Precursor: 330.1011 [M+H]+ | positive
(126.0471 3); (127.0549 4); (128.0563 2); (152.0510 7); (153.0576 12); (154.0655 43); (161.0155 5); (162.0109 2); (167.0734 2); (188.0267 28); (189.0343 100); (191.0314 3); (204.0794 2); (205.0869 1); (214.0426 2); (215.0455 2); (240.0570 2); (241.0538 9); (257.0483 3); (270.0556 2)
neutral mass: 329.0931
candidate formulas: C17H16ClN3O2 (+2.2 ppm), C9H14F3N5O5 (-2.7 ppm), C11H21Cl2N3O4 (+8.8 ppm); 61 CHNOPSFCl formulas within 10 ppm
formula: C17H16ClN3O2
smiles: NC(=O)C1(NC(=O)c2cncc(-c3ccc(Cl)cc3)c2)CCC1
instrument: Bruker timsTOF Pro 2
collision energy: 60 eV
ccs: 186.1
